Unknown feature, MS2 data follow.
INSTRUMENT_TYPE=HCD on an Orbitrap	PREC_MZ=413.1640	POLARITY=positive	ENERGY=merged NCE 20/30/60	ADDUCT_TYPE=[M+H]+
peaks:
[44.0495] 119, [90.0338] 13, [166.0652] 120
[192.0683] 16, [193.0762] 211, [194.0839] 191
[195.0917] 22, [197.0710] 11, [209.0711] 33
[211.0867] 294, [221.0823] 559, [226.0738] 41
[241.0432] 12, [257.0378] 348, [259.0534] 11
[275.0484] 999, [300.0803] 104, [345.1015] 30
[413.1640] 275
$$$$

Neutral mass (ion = [M+H]+): 413.1640 - 1.0073 = 412.1567 Da.
Formula: C21H24N4O3S, -0.5 ppm, RDBE 12 (one of 79 candidates at 5 ppm).
Subformula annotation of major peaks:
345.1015 C16H17N4O3S+, loss of C5H8
300.0803 C15H14N3O2S+, loss of C6H11NO
257.0378 C13H9N2O2S+, loss of C8H16N2O
193.0762 C13H9N2+, loss of C8H16N2O3S
44.0495 C2H6N+, loss of C19H19N3O3S
These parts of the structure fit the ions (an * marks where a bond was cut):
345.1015 *NC(=O)CN(C)S(=O)(=O)c1ccc2nc(-c3ccccc3)[nH]c2c1
300.0803 *CN(C)S(=O)(=O)c1ccc2nc(-c3ccccc3)[nH]c2c1
257.0378 *S(=O)(=O)c1ccc2nc(-c3ccccc3)[nH]c2c1
193.0762 *c1ccc2nc(-c3ccccc3)[nH]c2c1
Matched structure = N-CYCLOPENTYL-2-(N-METHYL2-PHENYL-1H-1,3-BENZODIAZOLE-5-SULFONAMIDO)ACETAMIDE, C21H24N4O3S, CN(CC(=O)NC1CCCC1)S(=O)(=O)c1ccc2nc(-c3ccccc3)[nH]c2c1
What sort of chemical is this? Organoheterocyclic compounds > Benzimidazoles > Phenylbenzimidazoles
